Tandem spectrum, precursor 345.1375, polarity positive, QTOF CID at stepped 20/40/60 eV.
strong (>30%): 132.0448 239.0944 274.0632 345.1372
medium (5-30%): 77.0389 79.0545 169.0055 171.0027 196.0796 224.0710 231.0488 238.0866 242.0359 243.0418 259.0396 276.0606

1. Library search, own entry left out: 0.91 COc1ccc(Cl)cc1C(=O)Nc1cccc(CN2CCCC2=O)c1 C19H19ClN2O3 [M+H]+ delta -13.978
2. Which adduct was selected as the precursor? [M+H]+
3. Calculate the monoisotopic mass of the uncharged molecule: 344.1292
4. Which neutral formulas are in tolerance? C10H23ClFN6O2P (+2.8 ppm), C19H21ClN2O2 (+3.1 ppm), C9H21FN6O5S (+7.0 ppm), C20H16N4O2 (+8.4 ppm); 72 CHNOPSFCl formulas within 10 ppm
5. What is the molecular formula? C19H21ClN2O2
6. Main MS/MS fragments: 274.0632 C15H13ClNO2+; 224.0710 C14H10NO2+; 169.0055 C8H6ClO2+; 132.0448 C8H6NO+; 79.0545 C6H7+
7. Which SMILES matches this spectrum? COc1ccc(Cl)cc1C(=O)Nc1cccc(CN2CCCC2)c1
8. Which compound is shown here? 5-chloro-2-methoxy-N-{3-[(pyrrolidin-1-yl)methyl]phenyl}benzamide
